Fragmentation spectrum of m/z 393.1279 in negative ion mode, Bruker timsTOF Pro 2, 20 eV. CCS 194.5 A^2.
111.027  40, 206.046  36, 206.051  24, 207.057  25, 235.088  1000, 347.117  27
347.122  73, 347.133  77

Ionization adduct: [M+HCOO]-
Possible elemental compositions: C18H21FN2O2S (-3.1 ppm), C9H23F2N6O2PS (-3.4 ppm), C8H16F4N8O3 (+4.4 ppm), C13H19ClF2N6O (+5.8 ppm); 85 CHNOPSFCl formulas within 10 ppm
Formula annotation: C18H21FN2O2S
Q: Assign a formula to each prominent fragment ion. 347.122 C18H20FN2O2S-, 235.088 C12H12FN2O2-, 111.027 C6H7S-
What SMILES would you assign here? CCc1ccc(C(=O)N(CC)CC(=O)NCc2ccc(F)cc2)s1
